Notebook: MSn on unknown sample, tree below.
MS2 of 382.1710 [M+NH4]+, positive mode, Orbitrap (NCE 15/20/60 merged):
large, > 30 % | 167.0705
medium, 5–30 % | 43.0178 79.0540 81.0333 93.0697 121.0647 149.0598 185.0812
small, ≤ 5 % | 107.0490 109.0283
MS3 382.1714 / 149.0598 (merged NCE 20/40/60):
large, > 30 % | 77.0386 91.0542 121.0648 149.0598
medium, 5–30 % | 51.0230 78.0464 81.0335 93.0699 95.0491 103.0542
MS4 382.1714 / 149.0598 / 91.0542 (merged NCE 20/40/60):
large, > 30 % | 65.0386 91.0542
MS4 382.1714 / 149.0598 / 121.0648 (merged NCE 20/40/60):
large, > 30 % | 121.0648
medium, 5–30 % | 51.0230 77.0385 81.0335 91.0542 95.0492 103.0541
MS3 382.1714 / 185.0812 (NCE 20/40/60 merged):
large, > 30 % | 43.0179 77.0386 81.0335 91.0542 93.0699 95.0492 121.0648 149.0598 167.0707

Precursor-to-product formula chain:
C15H28NO10+, minus C6H19NO8 gives C9H9O2+, minus C2H2O2 gives C7H7+
C15H28NO10+, minus C6H19NO8 gives C9H9O2+, minus CO gives C8H9O+
C15H28NO10+, minus C6H15NO6 gives C9H13O4+
formula	C15H24O10
name	Harpagide
smiles	CC1(O)CC(O)C2(O)C=COC(OC3OC(CO)C(O)C(O)C3O)C12
